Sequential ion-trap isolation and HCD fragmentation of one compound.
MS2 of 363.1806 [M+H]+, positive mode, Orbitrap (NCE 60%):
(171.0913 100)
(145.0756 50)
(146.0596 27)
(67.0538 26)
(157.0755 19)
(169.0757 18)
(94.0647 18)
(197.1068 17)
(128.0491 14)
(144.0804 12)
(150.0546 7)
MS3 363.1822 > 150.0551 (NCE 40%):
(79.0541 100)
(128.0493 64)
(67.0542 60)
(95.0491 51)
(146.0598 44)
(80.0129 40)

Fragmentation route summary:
C21H23N4O2+ -(C13H15N3)-> C8H8NO2+
{"formula": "C21H22N4O2", "smiles": "O=C(c1onc2c1CCCC2)N1CCN(c2ccc3ccccc3n2)CC1"}
